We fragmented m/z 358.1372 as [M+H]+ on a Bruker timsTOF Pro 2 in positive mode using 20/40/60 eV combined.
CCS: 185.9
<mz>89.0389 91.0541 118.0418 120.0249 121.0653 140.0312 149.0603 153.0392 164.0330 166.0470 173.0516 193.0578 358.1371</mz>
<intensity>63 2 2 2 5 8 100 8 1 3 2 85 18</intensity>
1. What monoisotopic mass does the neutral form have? 357.1289
2. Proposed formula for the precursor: C19H18F2N3O2+
3. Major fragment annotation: 193.0578 C10H7F2N2+; 149.0603 C9H9O2+; 121.0653 C8H9O+; 89.0389 C7H5+
4. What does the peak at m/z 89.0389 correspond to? C7H5+
5. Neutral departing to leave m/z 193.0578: C9H11NO2
6. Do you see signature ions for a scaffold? 91.0541 = benzyl/tropylium
7. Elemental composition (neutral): C19H17F2N3O2
8. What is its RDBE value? 12
9. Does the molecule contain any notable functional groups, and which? amide; methoxy; benzene ring; pyrazole; aryl fluoride
10. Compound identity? N-{[1-(2,6-difluorophenyl)-1H-pyrazol-3-yl]methyl}-4-(methoxymethyl)benzamide
11. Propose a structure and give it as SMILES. COCc1ccc(C(=O)NCc2ccn(-c3c(F)cccc3F)n2)cc1
